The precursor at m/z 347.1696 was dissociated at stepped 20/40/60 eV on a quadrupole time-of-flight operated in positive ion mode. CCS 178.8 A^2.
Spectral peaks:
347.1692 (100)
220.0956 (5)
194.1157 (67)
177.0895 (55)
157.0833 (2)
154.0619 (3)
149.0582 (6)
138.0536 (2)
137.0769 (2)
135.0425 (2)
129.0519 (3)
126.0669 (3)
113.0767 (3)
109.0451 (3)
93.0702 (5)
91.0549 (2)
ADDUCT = [M+H]+
FORMULA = C15H21F3N4O2
NAME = N-(3-methoxy-1-methyl-1H-pyrazol-4-yl)-3-(2,2,2-trifluoroethyl)-8-azabicyclo[3.2.1]octane-8-carboxamide
SMILES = Cn1cc(NC(=O)N2C3CCC2CC(CC(F)(F)F)C3)c(OC)n1
